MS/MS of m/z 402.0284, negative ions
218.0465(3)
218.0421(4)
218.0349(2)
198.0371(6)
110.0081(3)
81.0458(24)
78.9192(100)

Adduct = [M-H]-
Neutral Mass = 403.0354
Formula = C18H18BrN3OS
Fragments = 198.0371 C12H8NS-, 81.0458 C4H5N2-, 78.9192 Br-
Rdbe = 11
Smiles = CC(C)(C#N)CNC(=O)c1cccnc1SCc1ccc(Br)cc1
Instrument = Bruker timsTOF Pro 2
Collision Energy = 60 eV
Ccs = 192.6
